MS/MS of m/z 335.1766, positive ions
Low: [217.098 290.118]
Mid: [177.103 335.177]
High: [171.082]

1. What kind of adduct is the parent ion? [M+H]+
2. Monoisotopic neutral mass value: 334.1681
3. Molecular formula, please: C21H22N2O2
4. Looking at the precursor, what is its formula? C21H23N2O2+
5. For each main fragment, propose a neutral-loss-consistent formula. 177.103 C10H13N2O+; 171.082 C12H11O+
6. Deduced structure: Cc1ccc(-c2ccc(CNc3cccc(C(=O)N(C)C)c3)o2)cc1
7. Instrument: Bruker timsTOF Pro 2
8. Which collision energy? 20 eV
9. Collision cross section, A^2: 179.7
